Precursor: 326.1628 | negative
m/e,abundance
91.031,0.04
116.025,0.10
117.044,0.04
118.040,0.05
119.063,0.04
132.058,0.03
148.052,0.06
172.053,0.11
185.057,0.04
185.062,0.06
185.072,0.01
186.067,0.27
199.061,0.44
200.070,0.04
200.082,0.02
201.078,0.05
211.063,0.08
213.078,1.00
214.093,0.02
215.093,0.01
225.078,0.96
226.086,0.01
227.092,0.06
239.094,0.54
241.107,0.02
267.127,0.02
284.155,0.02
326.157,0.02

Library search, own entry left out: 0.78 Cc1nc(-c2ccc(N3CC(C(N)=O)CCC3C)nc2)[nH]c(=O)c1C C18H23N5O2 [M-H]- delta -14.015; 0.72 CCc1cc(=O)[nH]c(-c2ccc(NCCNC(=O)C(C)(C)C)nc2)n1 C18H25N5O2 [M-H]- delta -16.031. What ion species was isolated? [M-H]-. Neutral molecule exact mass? 327.1695. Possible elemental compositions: C17H21N5O2 (+1.7 ppm), C17H29NOS2 (+3.1 ppm), C11H26ClN5O4 (+8.4 ppm); 30 CHNOPSFCl formulas within 10 ppm. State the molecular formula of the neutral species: C17H21N5O2. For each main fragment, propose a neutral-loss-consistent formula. 239.094 C13H11N4O-, 225.078 C12H9N4O-, 213.078 C11H9N4O-, 199.061 C10H7N4O-, 186.067 C10H8N3O-. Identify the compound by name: N-{1-[5-(4-methyl-6-oxo-1,6-dihydropyrimidin-2-yl)pyridin-2-yl]piperidin-3-yl}acetamide. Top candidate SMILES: Cc1cc(=O)[nH]c(-c2ccc(N3CCCC(NC(C)=O)C3)nc2)n1. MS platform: Bruker timsTOF Pro 2. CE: 60 eV. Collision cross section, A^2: 188.8.
